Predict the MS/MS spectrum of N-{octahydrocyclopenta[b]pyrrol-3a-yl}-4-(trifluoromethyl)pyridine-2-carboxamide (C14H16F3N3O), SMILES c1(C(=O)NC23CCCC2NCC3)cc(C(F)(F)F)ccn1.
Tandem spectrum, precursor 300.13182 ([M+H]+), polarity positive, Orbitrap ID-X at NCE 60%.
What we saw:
strong (>30%): 110.09648 [C7H12N+] 81.06988 [C6H9+] 82.06512 [C5H8N+]
medium (5-30%): 164.03199 93.06991 [C7H9+] 192.02702 69.06987 [C5H9+] 67.05422 [C5H7+]
